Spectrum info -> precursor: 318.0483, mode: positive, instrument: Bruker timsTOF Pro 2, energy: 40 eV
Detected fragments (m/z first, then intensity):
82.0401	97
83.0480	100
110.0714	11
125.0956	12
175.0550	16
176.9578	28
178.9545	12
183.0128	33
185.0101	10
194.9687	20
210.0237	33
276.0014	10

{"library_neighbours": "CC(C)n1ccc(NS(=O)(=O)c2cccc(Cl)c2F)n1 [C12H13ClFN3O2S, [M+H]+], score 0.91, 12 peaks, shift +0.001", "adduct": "[M+H]+", "neutral_mass": "317.0401", "formula": "C12H13ClFN3O2S", "fragments": "276.0014 C9H8ClFN3O2S+, 194.9687 C6H5ClFO2S+, 176.9578 C6H3ClFOS+, 110.0714 C5H8N3+, 82.0401 C3H4N3+", "groups": "sulfonamide, benzene ring, pyrazole, aryl fluoride, aryl chloride", "smiles": "CC(C)n1ccc(NS(=O)(=O)c2ccc(F)cc2Cl)n1"}
